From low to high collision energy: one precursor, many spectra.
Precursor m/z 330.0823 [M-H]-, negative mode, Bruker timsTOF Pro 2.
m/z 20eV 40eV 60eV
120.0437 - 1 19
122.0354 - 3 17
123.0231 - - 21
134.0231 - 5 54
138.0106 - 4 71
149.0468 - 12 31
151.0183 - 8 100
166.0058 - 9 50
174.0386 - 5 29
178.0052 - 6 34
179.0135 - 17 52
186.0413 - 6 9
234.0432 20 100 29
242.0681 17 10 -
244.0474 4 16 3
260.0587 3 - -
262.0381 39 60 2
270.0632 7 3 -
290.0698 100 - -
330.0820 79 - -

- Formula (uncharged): C12H12F3N5O3
- Structure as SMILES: n1cn(C)c(=O)c2[nH]nc(C(=O)N3CCOCC3C(F)(F)F)c12
